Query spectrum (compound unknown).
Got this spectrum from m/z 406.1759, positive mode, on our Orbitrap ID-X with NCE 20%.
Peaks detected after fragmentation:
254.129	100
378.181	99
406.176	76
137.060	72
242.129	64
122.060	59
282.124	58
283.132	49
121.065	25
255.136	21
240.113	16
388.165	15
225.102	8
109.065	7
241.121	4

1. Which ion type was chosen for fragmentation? [M+H]+
2. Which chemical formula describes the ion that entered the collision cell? C23H24N3O4+
3. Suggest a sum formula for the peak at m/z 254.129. C15H16N3O+
4. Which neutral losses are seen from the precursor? CO (carbon monoxide) to 378.181
5. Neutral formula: C23H23N3O4
6. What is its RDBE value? 14
7. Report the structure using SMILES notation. COc1ccc(OCC(=O)Nc2c(C#N)c(C)c(C)n2-c2ccc(OC)cc2)cc1
